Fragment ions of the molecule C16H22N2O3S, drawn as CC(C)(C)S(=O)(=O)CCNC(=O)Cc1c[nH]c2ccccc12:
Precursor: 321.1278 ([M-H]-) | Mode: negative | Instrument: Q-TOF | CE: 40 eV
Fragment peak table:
130.066 / 1.00
173.073 / 0.96
146.062 / 0.30
121.033 / 0.25
63.962 / 0.24
128.051 / 0.22
199.087 / 0.12
78.986 / 0.10
116.050 / 0.02
CCS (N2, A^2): 170.7
